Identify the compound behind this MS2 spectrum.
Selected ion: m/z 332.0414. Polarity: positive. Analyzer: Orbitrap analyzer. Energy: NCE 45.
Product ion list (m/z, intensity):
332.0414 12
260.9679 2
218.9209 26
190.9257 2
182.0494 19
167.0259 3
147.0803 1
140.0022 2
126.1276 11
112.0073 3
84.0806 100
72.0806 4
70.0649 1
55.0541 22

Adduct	[M+H]+
Neutral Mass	331.0339
Precursor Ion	C14H20BrClNO+
Fragments	218.9209 C7H5BrClO+; 84.0806 C5H10N+; 55.0541 C4H7+
Formula	C14H19BrClNO
Rdbe	5
Groups	tertiary amine; benzene ring; pyrrolidine; aryl chloride; aryl bromide
Name	1-[4-(4-bromo-2-chlorophenoxy)butyl]pyrrolidine
Smiles	Clc1cc(Br)ccc1OCCCCN1CCCC1
